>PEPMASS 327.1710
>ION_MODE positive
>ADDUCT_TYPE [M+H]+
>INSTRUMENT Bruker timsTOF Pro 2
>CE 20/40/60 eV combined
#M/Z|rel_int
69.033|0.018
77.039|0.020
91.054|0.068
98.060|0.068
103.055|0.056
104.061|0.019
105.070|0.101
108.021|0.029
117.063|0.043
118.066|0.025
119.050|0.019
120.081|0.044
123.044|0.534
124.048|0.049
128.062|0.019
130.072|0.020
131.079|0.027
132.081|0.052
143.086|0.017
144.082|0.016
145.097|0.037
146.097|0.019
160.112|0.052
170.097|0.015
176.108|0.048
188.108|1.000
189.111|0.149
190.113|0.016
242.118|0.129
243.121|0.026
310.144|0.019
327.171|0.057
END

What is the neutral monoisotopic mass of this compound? 326.1630
Formula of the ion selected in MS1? C19H23N2O3+
Main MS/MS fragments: 242.118 C15H16NO2+, 188.108 C12H14NO+, 160.112 C11H14N+, 123.044 C7H7O2+, 105.070 C8H9+, 103.055 C8H7+, 98.060 C5H8NO+, 91.054 C7H7+
How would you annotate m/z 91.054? C7H7+
Mass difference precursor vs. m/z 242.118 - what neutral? C4H7NO
Diagnostic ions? 91.054 = benzyl/tropylium
Deduce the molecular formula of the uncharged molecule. C19H22N2O3
Index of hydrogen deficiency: 10
What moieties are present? amide, lactam, benzene ring, furan
Top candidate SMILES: CCc1occc1C(=O)NCc1ccc(CN2CCCC2=O)cc1
Name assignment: 2-ethyl-N-({4-[(2-oxopyrrolidin-1-yl)methyl]phenyl}methyl)furan-3-carboxamide
